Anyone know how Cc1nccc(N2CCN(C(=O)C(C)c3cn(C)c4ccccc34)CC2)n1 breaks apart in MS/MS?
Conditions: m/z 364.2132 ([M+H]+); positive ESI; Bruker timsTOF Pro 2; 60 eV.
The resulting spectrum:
94.053  6 [C5H6N2+] | 115.054  5 [C9H7+] |
117.070  5 | 122.071  7 [C6H8N3+] |
123.079  8 | 136.087  13 [C7H10N3+] |
143.073  53 [C10H9N+] | 158.097  100 [C11H12N+]
CCS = 180.1
